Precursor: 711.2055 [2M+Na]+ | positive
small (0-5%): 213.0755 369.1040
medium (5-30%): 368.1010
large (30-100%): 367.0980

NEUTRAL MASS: 344.1085
FORMULA: C17H14F2N4O2
INSTRUMENT: Bruker timsTOF Pro 2
COLLISION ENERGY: 20/40/60 eV combined
CCS: 237.1
